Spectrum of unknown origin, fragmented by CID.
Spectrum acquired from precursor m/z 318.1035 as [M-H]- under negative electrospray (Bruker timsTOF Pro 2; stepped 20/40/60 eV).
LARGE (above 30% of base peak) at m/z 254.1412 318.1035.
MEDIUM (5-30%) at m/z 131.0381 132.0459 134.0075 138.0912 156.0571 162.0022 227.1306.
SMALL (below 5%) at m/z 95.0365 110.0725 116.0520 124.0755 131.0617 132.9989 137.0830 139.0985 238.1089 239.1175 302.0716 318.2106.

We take [M-H]-, so the intact neutral weighs 318.1035 + 1.0073 = 319.1108 Da.
Only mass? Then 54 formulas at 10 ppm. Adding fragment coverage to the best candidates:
C14H17N5O2S +1.5 ppm, 98%
C11H18FN5O3S -2.1 ppm, 84%
C9H18ClN9S +4.2 ppm, 50%
C13H21NO6S +5.7 ppm, 56%
C7H20ClFN7O2P +6.0 ppm, 63%
Chosen: C14H17N5O2S. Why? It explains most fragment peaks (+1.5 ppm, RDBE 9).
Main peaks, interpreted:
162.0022 C8H4NOS-, loss of C6H12N4O
139.0985 C6H11N4-, loss of C8H5NO2S
137.0830 C6H9N4-, loss of C8H7NO2S
134.0075 C7H4NS-, loss of C7H12N4O2
The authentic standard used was 4-cyano-2-methyl-N-[1-methyl-3-(propan-2-yl)-1H-1,2,4-triazol-5-yl]benzene-1-sulfonamide, C14H17N5O2S, SMILES c1(C(C)C)nc(NS(=O)(=O)c2ccc(C#N)cc2C)n(C)n1.
